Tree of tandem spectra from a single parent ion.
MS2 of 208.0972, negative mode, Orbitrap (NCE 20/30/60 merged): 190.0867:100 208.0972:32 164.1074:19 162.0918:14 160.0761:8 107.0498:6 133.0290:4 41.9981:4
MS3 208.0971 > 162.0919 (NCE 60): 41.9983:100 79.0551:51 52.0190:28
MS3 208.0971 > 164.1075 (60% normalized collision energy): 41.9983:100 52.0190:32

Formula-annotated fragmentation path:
C11H14NO3- -(CH2O2)-> C10H12NO-
C11H14NO3- -(CO2)-> C10H14NO-
ADDUCT	[M-H]-
FORMULA	C11H15NO3
SMILES	O=C(O)C1CC=CCC1C(=O)NC1CC1
